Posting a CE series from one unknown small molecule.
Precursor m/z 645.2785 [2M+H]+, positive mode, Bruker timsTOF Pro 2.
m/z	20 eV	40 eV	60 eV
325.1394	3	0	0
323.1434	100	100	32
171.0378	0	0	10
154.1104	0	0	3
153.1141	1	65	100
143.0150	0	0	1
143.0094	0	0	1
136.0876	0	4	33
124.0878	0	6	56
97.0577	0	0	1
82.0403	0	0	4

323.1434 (C16H21ClFN4+) rules the low-energy spectrum, and 153.1141 (C7H13N4+) rules the high-energy one.
Question: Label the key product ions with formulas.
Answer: 323.1434 C16H21ClFN4+, 171.0378 C9H9ClF+, 153.1141 C7H13N4+, 136.0876 C7H10N3+, 124.0878 C6H10N3+
Question: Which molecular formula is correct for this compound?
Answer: C16H20ClFN4
Question: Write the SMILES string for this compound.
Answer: CC(C)(NCc1nnc2n1CCCC2)c1cccc(Cl)c1F
